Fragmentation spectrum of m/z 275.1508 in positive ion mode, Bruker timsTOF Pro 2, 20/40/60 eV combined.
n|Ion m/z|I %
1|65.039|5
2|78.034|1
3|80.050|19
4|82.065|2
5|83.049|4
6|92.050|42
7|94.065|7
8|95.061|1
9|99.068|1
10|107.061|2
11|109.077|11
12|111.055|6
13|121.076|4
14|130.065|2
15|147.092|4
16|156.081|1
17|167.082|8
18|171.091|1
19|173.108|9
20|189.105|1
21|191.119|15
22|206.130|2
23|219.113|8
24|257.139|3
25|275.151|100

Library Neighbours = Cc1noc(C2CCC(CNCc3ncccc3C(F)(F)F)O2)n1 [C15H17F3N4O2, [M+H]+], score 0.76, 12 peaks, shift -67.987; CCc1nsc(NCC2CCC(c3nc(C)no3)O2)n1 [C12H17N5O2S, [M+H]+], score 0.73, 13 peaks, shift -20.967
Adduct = [M+H]+
Candidate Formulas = C9H21F3N4S (-1.4 ppm), C14H18N4O2 (+2.0 ppm), C14H26OS2 (+3.7 ppm), C8H20F2N4O4 (-6.3 ppm); 12 CHNOPSFCl formulas within 10 ppm
Formula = C14H18N4O2
Smiles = Cc1noc(C2CCC(CNCc3ccccn3)O2)n1
Name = {[(2R,5S)-5-(3-methyl-1,2,4-oxadiazol-5-yl)oxolan-2-yl]methyl}[(pyridin-2-yl)methyl]amine
